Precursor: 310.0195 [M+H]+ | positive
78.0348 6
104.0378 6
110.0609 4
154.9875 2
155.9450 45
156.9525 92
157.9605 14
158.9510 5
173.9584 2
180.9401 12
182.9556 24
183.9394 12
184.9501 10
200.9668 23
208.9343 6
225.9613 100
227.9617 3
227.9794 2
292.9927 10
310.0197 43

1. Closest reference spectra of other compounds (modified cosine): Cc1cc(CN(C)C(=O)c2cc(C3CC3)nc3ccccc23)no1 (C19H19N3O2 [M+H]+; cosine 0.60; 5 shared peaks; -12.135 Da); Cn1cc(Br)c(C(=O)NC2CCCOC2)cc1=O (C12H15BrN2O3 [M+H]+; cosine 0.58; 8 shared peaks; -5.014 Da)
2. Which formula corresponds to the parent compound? C12H12BrN3O2
3. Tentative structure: Brc1cncc(-c2nc(C3CCOCC3)no2)c1
4. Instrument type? Bruker timsTOF Pro 2
5. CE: 20/40/60 eV combined
6. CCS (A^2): 170.8
